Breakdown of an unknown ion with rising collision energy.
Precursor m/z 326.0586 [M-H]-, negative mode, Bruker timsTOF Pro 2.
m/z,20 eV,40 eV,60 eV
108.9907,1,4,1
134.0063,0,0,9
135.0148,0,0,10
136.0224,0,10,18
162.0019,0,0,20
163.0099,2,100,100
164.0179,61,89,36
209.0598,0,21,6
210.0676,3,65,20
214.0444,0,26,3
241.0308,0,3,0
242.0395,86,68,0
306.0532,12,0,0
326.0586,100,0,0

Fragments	306.0532 C14H10F2N3OS-, 242.0395 C12H8N3OS-, 214.0444 C11H8N3S-, 164.0179 C8H6NOS-, 162.0019 C8H4NOS-, 136.0224 C7H6NS-
Formula	C14H12F3N3OS
Name	3,3,3-trifluoro-N-[2-methyl-4-(pyrimidin-2-ylsulfanyl)phenyl]propanamide
Smiles	Cc1cc(Sc2ncccn2)ccc1NC(=O)CC(F)(F)F
